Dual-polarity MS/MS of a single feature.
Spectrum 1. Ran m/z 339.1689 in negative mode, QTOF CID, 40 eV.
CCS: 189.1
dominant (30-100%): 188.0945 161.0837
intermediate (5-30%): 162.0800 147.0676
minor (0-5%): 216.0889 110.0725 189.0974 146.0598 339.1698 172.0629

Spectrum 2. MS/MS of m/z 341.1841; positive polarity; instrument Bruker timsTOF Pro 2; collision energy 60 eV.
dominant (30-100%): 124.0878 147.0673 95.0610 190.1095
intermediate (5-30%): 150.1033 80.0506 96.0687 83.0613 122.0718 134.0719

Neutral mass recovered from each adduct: 340.1762 from 339.1689 as [M-H]-; 340.1768 from 341.1841 as [M+H]+.
Question: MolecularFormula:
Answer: C16H20N8O
Question: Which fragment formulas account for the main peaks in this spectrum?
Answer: from the [M+H]+ precursor, 190.1095 C9H12N5+; 150.1033 C8H12N3+; 147.0673 C7H7N4+; 124.0878 C6H10N3+; 95.0610 C5H7N2+
Question: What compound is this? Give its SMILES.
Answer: Cc1cc(N2CCC(Nc3nc(C)nc4c3cnn4C)C2=O)n(C)n1
